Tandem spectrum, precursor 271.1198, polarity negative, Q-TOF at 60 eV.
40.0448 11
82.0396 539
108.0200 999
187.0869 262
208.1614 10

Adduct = [M-H]-
Candidate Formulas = C14H24OS2 (+0.8 ppm), C14H16N4O2 (-0.9 ppm), C14H21FO2S (+9.0 ppm), C8H18F2N4O4 (-9.3 ppm); 21 CHNOPSFCl formulas within 10 ppm
Formula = C14H16N4O2
Precursor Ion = C14H15N4O2-
Smiles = CC(CC(=O)Nc1cc(C(N)=O)n[nH]1)c1ccccc1
Name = 5-(3-phenylbutanamido)-1H-pyrazole-3-carboxamide
